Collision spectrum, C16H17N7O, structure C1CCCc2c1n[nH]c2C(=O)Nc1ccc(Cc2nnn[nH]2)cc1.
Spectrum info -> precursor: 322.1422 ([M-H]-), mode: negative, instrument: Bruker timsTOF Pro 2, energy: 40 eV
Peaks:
mz = 251.106; 121.078; 252.113; 174.078; 279.123; 119.062; 157.040; 146.072; 209.083; 224.117
rel_int = 100; 86; 62; 61; 53; 34; 26; 17; 2; 2
label = -; C7H9N2-; C15H14N3O-; C8H8N5-; -; C7H7N2-; -; C8H8N3-; -; C14H14N3-
Collision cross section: 191.8
